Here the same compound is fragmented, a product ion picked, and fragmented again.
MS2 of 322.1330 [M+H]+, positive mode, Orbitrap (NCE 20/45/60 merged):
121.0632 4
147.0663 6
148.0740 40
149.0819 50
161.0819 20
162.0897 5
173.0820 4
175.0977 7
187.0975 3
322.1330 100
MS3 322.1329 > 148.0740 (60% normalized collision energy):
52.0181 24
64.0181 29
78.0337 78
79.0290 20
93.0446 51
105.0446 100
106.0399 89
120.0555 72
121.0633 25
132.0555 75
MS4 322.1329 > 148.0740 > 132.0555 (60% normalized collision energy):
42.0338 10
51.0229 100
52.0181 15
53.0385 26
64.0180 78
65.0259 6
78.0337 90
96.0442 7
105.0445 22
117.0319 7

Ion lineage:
C14H20N5O2S+ -(C7H12NO2S)-> C7H8N4+ -(H2N)-> C7H6N3+
Molecular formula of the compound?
C14H19N5O2S
What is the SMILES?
Cn1ccc2c(N3CCN(S(=O)(=O)C4CC4)CC3)ncnc21
